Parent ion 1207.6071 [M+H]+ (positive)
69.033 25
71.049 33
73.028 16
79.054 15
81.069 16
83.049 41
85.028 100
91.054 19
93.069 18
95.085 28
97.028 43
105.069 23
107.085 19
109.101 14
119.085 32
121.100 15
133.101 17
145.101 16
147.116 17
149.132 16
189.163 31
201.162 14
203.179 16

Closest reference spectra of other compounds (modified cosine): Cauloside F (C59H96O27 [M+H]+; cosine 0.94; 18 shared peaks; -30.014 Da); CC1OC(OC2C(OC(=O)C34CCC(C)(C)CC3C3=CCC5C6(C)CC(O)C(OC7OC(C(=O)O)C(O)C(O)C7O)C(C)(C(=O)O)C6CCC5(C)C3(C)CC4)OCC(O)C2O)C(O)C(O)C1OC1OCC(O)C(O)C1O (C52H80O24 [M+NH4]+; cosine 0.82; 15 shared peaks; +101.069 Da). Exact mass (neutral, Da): 1206.6033. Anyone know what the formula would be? C58H94O26. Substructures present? ester; alcohol; glycoside. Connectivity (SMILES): CC1OC(OC2C(OC3CCC4(C)C(CCC5(C)C4CC=C4C6CC(C)(C)CCC6(C(=O)OC6OC(CO)C(OC7OC(CO)C(O)C(O)C7O)C(O)C6O)CCC45C)C3(C)CO)OCC(O)C2OC2OCC(O)C(O)C2O)C(O)C(O)C1O. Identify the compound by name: Fulvotomentoside A. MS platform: Orbitrap ID-X. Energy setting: NCE 60.
